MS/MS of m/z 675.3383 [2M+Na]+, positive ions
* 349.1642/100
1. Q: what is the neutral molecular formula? C18H22N4O2
2. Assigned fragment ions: 349.1642 C18H22N4NaO2+
3. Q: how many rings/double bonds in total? 10
4. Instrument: Bruker timsTOF Pro 2
5. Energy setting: 60 eV
6. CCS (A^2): 273.6
